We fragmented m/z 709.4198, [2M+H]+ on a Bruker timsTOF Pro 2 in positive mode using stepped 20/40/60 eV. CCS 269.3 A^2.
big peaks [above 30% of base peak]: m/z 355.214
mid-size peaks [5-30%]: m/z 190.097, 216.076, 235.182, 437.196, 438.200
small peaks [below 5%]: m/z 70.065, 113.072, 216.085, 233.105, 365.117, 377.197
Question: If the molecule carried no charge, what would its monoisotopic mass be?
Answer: 354.2056
Question: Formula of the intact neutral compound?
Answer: C20H26N4O2
Question: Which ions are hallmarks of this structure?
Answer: 70.065 = pyrrolinium (proline/pyrrolidine immonium)
Question: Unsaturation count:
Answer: 10
Question: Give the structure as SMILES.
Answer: C1CC2CCCC2CC1NC(=O)N1CCC(Oc2ccc(C#N)cn2)C1
